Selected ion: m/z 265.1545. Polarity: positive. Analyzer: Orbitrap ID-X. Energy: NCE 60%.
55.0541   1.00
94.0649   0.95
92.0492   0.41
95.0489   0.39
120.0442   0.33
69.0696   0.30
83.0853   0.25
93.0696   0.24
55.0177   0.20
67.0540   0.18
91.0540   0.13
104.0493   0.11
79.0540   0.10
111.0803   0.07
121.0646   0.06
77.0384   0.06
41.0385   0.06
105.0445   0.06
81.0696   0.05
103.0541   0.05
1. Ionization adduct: [M+H]+
2. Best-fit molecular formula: C14H20N2O3
3. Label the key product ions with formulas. 120.0442 C7H6NO+; 95.0489 C6H7O+; 94.0649 C6H8N+; 92.0492 C6H6N+; 55.0541 C4H7+
4. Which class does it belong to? Benzenoids / Benzene and substituted derivatives
5. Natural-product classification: Amino acids and Peptides / Small peptides
6. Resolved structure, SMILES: O=C(CCCCCCC(=O)Nc1ccccc1)NO
7. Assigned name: Vorinostat
8. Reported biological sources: Humicola fuscoatra
